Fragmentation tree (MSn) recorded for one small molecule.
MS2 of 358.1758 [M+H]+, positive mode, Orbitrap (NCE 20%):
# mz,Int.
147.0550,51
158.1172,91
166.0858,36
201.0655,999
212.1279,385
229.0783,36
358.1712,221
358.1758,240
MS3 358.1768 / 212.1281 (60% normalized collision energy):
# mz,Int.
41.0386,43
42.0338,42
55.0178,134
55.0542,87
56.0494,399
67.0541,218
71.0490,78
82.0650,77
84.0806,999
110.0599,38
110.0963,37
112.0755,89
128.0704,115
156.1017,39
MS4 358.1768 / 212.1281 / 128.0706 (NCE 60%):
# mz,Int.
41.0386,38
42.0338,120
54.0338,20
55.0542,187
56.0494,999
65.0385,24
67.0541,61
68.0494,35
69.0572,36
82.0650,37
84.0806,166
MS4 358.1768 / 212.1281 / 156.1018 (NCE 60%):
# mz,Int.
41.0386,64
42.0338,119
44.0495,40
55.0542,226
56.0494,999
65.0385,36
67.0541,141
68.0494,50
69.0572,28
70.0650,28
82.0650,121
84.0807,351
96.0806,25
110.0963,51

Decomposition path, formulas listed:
C19H24N3O4+, minus C8H6N2O gives C11H18NO3+, minus C5H8O gives C6H10NO2+
C19H24N3O4+, minus C8H6N2O gives C11H18NO3+, minus C3H4O gives C8H14NO2+
Question: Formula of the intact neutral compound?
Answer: C19H23N3O4
Question: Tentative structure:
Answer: CCOC(=O)C1CCCN(C(=O)CCn2cnc3ccccc3c2=O)C1
Question: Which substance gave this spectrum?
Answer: ethyl 1-(3-(4-oxoquinazolin-3(4H)-yl)propanoyl)piperidine-3-carboxylate
